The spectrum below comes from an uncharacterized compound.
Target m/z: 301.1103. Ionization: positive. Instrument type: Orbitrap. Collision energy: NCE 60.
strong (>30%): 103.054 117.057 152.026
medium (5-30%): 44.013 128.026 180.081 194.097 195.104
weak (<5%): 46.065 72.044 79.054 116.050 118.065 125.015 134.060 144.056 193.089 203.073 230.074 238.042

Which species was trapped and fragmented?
[M+H]+
Elemental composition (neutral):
C17H17ClN2O
What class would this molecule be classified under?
Benzoxazines
Elucidated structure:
CCN=C1Nc2ccc(Cl)cc2C(C)(c2ccccc2)O1
